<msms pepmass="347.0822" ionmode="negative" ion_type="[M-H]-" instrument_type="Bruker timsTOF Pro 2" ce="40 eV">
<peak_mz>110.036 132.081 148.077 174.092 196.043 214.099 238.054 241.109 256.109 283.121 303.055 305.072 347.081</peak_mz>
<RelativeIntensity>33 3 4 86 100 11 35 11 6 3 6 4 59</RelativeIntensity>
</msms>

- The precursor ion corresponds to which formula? C15H15N4O4S-
- Fragment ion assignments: 238.054 C11H12NO3S-; 196.043 C9H10NO2S-; 174.092 C11H12NO-
- Write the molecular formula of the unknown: C15H16N4O4S
- Compound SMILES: CC(=O)N1CCCc2ccc(S(=O)(=O)Nc3ccc(O)nn3)cc21
